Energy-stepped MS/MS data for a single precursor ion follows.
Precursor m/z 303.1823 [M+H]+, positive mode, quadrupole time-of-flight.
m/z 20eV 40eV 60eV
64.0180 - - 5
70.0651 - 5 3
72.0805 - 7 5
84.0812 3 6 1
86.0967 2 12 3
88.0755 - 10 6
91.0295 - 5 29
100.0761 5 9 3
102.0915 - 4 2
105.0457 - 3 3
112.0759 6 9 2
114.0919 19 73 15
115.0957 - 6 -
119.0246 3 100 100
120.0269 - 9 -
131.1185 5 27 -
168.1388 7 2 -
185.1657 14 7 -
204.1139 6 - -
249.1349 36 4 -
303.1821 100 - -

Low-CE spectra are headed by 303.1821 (C16H23N4O2+); high-CE spectra are headed by 119.0246 (C6H3N2O+).
Formula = C16H22N4O2
Smiles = CN1CCOC(CN(CC2CC2)C(=O)c2c[nH]c(C#N)c2)C1
Name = 5-cyano-N-(cyclopropylmethyl)-N-[(4-methylmorpholin-2-yl)methyl]-1H-pyrrole-3-carboxamide
